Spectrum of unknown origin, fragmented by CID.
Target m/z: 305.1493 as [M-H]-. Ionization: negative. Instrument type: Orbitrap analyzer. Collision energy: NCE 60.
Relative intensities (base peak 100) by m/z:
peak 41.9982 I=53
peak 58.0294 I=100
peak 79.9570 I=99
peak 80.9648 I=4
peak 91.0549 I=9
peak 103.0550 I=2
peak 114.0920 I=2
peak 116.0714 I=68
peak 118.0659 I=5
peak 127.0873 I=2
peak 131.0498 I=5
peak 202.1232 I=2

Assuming [M-H]-, subtracting the adduct gives 305.1493 + 1.0073 = 306.1566 Da for the neutral.
Taking C16H22N2O4 from the 13 candidates at 5 ppm (-4.5 ppm error, RDBE 7).
Main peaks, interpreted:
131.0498 C9H7O-, loss of C7H14N2O3
118.0659 C8H8N-, loss of C8H13NO4
116.0714 C5H10NO2-, loss of C11H11NO2
91.0549 C7H7-, loss of C9H14N2O4
58.0294 C2H4NO-, loss of C14H17NO3
41.9982 CNO-, loss of C15H21NO3; cyanate
What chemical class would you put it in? Organic acids and derivatives > Carboxylic acids and derivatives > Amino acids, peptides, and analogues
Identification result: acetyl-phenylalanylvaline (C16H22N2O4) with SMILES CC(=O)NC(Cc1ccccc1)C(=O)NC(C(=O)O)C(C)C.
